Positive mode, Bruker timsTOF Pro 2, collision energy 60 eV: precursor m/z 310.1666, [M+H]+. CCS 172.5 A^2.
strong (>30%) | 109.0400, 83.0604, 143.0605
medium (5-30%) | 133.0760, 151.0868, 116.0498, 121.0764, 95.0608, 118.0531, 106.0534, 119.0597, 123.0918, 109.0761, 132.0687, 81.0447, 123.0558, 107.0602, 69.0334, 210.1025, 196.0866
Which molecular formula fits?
C17H19N5O
Key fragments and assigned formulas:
143.0605 C9H7N2+; 109.0400 C5H5N2O+; 83.0604 C4H7N2+
Structure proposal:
Cc1cccc2c(NC3CCOC3c3nccn3C)ncnc12
